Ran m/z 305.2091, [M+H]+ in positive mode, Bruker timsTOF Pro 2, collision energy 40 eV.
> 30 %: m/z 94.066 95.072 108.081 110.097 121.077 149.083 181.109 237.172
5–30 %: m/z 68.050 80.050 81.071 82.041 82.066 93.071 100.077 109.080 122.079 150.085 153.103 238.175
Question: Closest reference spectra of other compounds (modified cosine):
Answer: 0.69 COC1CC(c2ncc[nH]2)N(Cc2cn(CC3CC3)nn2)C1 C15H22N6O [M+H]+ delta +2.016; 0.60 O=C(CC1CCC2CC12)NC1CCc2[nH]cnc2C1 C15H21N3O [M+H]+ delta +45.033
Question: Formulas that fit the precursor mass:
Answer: C15H24N6O (+2.2 ppm), C10H24F4N6 (+6.5 ppm), C19H28O3 (-6.6 ppm); 13 CHNOPSFCl formulas within 10 ppm
Question: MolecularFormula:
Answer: C15H24N6O
Question: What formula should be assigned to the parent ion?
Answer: C15H25N6O+
Question: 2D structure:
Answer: CC(C)(C)n1cc(CN2CC(OC)CC2c2ncc[nH]2)nn1
